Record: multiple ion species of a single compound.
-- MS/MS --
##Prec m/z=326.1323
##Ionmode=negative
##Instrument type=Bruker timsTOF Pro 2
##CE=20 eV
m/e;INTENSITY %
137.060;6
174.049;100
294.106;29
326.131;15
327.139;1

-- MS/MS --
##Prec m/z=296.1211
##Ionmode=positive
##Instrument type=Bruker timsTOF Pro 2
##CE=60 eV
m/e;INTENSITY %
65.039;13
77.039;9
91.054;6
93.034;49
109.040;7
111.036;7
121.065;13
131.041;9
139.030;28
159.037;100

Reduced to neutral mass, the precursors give 327.1396 from 326.1323 as [M-H]-; 327.1400 from 296.1211 as [M+H-CH3OH]+.
{"formula": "C15H19F2N3O3", "fragments": "from the [M-H]- precursor, 294.106 C14H14F2N3O2-, 174.049 C6H6F2N3O-, 137.060 C8H9O2-", "smiles": "COC(=O)C1C2CCC(C2)C1NC(=O)c1cnn(C)c1C(F)F"}
